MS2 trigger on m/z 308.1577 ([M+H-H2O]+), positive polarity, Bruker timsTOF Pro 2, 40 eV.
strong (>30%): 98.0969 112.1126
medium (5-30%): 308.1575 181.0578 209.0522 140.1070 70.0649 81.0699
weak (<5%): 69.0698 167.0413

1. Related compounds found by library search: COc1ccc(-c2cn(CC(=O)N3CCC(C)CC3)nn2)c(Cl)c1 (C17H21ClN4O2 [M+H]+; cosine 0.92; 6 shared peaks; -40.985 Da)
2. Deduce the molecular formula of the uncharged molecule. C16H21F2N3O2
3. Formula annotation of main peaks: 209.0522 C10H7F2N2O+; 181.0578 C9H7F2N2+; 140.1070 C8H14NO+; 112.1126 C7H14N+; 98.0969 C6H12N+; 81.0699 C6H9+; 70.0649 C4H8N+; 69.0698 C5H9+
4. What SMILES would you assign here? CC(=O)Nc1cc(F)c(F)cc1NCC(=O)N1CCCC(C)C1
